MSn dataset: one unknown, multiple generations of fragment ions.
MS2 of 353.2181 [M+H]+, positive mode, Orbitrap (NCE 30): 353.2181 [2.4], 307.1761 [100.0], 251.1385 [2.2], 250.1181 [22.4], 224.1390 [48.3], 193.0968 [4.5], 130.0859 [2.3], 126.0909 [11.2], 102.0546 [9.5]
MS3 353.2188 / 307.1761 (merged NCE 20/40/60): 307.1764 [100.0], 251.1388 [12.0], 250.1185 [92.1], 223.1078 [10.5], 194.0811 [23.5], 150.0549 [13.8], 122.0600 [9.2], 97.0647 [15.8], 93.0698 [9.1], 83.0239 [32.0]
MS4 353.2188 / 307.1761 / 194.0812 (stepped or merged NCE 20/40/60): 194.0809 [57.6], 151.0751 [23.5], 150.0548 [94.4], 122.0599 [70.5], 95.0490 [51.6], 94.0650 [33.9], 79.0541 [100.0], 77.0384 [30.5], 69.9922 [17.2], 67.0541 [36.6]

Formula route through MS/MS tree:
C17H29N4O4+, minus C2H6O gives C15H23N4O3+, minus C5H11N3 gives C10H12NO3+
formula	C17H28N4O4
smiles	CCOCCCNC(=O)N1CC(c2nc(C)no2)C2(CCOCC2)C1
